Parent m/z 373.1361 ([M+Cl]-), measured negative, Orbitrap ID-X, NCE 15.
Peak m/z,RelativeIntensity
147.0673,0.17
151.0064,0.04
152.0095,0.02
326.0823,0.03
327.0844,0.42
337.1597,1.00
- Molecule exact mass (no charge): 338.1667
- Proposed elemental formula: C15H20F2N6O
- Annotate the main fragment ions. 337.1597 C15H19F2N6O-
- What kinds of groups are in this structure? tertiary amine; urea; piperidine; pyrazole; pyrimidine
- Can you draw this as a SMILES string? Cc1cc2nccc(NC(=O)NC3CCN(CC(F)F)CC3)n2n1
